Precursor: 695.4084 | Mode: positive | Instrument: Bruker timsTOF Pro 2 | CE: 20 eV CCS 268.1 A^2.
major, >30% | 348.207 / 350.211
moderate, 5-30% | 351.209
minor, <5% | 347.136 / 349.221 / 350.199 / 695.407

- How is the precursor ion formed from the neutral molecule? [2M+H]+
- From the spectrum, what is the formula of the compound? C19H26FN3O2
